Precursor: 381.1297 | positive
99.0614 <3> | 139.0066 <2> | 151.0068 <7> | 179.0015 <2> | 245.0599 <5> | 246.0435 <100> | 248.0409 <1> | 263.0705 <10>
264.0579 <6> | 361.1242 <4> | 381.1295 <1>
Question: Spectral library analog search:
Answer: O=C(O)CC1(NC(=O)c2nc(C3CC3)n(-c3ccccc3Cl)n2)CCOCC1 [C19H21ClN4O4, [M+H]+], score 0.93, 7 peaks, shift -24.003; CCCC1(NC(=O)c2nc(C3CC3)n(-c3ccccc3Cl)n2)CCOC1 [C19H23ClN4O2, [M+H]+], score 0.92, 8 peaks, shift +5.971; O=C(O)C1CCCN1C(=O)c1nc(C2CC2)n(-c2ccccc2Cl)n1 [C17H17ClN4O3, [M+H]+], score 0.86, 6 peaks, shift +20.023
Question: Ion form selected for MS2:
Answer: [M+H]+
Question: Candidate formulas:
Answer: C18H19ClF2N4O (+2.3 ppm), C20H25ClO3S (+3.0 ppm), C14H27ClF2O5S (-3.0 ppm), C16H21FN6S2 (-7.6 ppm); 143 CHNOPSFCl formulas within 10 ppm
Question: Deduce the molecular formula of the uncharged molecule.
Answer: C18H19ClF2N4O
Question: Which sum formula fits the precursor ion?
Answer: C18H20ClF2N4O+
Question: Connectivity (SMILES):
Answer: C1(c2nc(C(=O)NC3CCC(F)(F)CC3)nn2-c2ccccc2Cl)CC1
Question: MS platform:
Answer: Bruker timsTOF Pro 2
Question: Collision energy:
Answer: 40 eV
Question: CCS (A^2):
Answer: 195.3
